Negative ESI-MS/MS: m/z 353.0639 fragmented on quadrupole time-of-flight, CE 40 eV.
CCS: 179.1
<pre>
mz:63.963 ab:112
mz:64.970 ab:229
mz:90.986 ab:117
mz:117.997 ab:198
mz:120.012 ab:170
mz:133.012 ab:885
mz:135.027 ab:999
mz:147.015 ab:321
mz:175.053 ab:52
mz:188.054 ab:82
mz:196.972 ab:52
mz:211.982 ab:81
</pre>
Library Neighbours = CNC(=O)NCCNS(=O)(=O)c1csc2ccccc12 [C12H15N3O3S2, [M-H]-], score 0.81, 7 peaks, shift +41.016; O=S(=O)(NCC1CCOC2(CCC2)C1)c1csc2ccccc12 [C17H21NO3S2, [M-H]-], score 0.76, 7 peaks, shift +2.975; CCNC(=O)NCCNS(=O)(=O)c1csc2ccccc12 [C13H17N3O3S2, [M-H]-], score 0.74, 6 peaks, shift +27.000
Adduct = [M-H]-
Neutral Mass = 354.0708
Formula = C15H18N2O4S2
Precursor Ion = C15H17N2O4S2-
Smiles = S(=O)(=O)(c1csc2ccccc12)N1CCCN(CC(=O)O)CC1
